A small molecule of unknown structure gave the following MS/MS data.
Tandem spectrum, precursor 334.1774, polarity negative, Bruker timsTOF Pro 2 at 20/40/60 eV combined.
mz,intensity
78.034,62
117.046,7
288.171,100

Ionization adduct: [M+HCOO]-
Anyone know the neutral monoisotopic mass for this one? 289.1790
What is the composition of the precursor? C17H24N3O4-
Assigned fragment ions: 288.171 C16H22N3O2-, 117.046 C7H5N2-, 78.034 C5H4N-
m/z 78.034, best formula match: C5H4N-
Which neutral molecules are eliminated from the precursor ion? CH2O2 (formic acid from the adduct) to 288.171
Give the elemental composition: C16H23N3O2
Index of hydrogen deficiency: 7
Which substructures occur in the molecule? methoxy; urea; pyridine
Structure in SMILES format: COc1cnccc1C(C)NC(=O)NCC1(C2CC2)CC1
